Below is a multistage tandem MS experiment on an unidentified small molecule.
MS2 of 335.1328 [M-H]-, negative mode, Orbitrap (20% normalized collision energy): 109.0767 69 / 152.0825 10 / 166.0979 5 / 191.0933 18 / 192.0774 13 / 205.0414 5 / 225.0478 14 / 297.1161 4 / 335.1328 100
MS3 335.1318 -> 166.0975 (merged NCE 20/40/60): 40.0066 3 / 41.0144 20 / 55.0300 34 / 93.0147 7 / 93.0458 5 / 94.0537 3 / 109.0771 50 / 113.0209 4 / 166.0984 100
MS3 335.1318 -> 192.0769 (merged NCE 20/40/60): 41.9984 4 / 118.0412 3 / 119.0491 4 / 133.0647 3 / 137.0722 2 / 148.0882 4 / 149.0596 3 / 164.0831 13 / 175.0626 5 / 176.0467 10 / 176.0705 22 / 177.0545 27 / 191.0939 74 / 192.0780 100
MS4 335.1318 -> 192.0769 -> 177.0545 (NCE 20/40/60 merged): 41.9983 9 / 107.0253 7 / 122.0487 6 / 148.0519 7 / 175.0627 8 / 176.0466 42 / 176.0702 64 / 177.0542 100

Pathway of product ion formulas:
C16H17F2N4O2- -(C8H5F2NO)-> C8H12N3O-
C16H17F2N4O2- -(C7H7F2N)-> C9H10N3O2- -(CH3)-> C8H7N3O2-
- So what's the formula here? C16H18F2N4O2
- Which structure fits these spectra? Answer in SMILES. c1(CNC(=O)Cn2c(N)nc(CC)c(C)c2=O)ccc(F)cc1F
